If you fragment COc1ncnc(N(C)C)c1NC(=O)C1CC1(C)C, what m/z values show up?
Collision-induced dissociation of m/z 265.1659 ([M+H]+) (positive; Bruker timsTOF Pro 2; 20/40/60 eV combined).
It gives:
69.071[2] [C5H9+] 77.039[2] [C6H5+] 79.055[3] [C6H7+] 96.056[3] [C4H6N3+] 97.065[78] [C6H9O+] 125.059[11] 139.062[8] 153.078[4] [C6H9N4O+] 154.085[28] 169.109[100] [C7H13N4O+] 265.167[27] [C13H21N4O2+]
